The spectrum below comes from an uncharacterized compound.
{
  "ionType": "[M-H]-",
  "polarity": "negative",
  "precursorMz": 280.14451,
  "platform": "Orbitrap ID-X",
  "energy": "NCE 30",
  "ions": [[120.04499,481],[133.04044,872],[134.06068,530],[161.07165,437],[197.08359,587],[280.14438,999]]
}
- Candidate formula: C17H19N3O
- Structure, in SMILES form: N(CC1=NCCN1)(c1ccc(C)cc1)c1cccc(O)c1
- Exam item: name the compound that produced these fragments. phentolamine
